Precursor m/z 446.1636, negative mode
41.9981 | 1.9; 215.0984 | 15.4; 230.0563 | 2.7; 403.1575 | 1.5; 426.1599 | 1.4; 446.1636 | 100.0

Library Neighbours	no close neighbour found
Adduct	[M-H]-
Formula	C24H22FN5O3
Smiles	Cc1ccc(-n2nc(C(=O)Nc3cccc(C4(C)NC(=O)NC4=O)c3)c3c2CCC3)c(F)c1
Instrument	Orbitrap ID-X
Collision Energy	NCE 20%
